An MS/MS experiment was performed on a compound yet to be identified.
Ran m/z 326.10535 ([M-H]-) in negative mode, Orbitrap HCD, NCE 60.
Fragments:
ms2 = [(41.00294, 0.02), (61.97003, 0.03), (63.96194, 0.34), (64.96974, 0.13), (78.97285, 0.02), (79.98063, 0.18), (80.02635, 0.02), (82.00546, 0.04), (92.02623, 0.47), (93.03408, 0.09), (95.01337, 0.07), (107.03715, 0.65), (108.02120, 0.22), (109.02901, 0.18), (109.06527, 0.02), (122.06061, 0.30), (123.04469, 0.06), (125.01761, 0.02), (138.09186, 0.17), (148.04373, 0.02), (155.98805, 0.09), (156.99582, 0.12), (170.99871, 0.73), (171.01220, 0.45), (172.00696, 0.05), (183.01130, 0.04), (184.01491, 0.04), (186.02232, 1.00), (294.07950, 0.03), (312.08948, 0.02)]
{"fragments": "186.02232 C7H8NO3S-; 170.99871 C6H5NO3S-; 107.03715 C6H5NO-", "formula": "C15H21NO5S", "rdbe": "6", "groups": "carboxylic acid, methoxy, sulfonamide, benzene ring, piperidine", "smiles": "C1(CCC(=O)O)CCN(S(=O)(=O)c2cccc(OC)c2)CC1"}
